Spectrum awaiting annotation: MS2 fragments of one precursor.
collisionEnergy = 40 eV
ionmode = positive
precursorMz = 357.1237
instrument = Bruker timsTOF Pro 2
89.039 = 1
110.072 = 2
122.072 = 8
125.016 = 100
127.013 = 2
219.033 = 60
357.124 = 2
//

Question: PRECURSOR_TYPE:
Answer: [M+H]+
Question: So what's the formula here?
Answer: C17H17ClN6O
Question: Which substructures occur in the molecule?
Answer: amide, benzene ring, pyrazole, aryl chloride
Question: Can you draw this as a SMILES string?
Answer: O=C(NCc1nnc2n1CCC2)c1cnn(Cc2ccccc2Cl)c1
Question: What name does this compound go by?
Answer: 1-[(2-chlorophenyl)methyl]-N-({5H,6H,7H-pyrrolo[2,1-c][1,2,4]triazol-3-yl}methyl)-1H-pyrazole-4-carboxamide
